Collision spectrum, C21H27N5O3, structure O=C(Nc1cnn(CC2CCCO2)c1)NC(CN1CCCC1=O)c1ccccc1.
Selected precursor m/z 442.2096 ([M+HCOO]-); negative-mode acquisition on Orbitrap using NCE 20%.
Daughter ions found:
Tall [>30%] at m/z 44.998	311.152.
Medium [5-30%] at m/z 84.045	118.066	396.205.
Short [<5%] at m/z 166.099	208.109	210.088.
